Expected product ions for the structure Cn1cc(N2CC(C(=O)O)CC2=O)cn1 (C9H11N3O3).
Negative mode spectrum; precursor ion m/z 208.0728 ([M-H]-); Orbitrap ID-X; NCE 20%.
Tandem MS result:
96.0562 [30%] | 99.0083 [22%] | 107.0120 [3%] | 122.0355 [4%] | 164.0822 [100%] | 178.0614 [13%] | 208.0718 [94%]
